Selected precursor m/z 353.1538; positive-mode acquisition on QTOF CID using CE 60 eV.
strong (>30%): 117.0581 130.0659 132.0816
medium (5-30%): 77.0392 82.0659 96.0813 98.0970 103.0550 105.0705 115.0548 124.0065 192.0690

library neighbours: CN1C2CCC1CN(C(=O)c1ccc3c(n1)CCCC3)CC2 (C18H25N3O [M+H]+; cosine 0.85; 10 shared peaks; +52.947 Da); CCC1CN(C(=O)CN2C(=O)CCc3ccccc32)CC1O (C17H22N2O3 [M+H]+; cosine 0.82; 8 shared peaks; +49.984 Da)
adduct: [M+H]+
formula: C17H24N2O4S
smiles: COC(=O)C1(C)CCCN(S(=O)(=O)N2CCc3ccccc3C2)C1
name: methyl 3-methyl-1-(1,2,3,4-tetrahydroisoquinoline-2-sulfonyl)piperidine-3-carboxylate
